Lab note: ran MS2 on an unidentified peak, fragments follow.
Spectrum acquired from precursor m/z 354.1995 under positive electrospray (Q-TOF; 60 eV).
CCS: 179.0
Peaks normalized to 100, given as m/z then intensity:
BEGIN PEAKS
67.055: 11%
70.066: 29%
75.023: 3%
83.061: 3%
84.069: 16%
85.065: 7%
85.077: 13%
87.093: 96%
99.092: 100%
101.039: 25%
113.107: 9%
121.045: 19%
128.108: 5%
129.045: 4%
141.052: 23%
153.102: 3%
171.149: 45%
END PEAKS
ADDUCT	[M+H]+
FORMULA	C18H25F2N3O2
SMILES	Fc1cccc(F)c1CCNC(=O)N1CCN(C2CCOCC2)CC1
